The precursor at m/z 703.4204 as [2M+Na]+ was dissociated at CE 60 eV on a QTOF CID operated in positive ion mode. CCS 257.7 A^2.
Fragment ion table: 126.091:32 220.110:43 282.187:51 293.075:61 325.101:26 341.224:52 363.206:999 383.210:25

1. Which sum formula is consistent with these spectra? C21H28N2O2
2. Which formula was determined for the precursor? C42H56N4NaO4+
3. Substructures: amide; benzene ring
4. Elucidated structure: CCc1ccccc1NC(=O)C12CC3CC(CC(NC(C)=O)(C3)C1)C2
